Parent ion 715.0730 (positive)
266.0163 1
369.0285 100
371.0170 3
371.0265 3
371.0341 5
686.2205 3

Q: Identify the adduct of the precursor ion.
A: [2M+Na]+
Q: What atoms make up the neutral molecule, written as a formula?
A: C11H14N4O5S2
Q: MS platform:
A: Bruker timsTOF Pro 2
Q: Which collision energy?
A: 20 eV
Q: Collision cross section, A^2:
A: 235.4
